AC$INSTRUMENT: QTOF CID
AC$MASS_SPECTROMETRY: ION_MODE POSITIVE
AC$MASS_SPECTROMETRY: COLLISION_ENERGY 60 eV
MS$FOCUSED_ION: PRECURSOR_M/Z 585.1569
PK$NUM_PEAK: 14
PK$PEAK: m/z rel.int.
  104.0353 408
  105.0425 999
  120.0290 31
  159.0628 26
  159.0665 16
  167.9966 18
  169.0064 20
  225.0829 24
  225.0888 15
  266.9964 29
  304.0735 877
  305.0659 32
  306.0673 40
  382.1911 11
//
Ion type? [2M+Na]+. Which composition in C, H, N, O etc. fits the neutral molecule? C12H15N3O3S. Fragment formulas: 105.0425 C4H6N2Na+. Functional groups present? phenol; aniline nitrogen; sulfonamide; benzene ring; imidazole. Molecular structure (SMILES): Cc1ccc(NS(=O)(=O)c2cn(C)cn2)c(C)c1O.
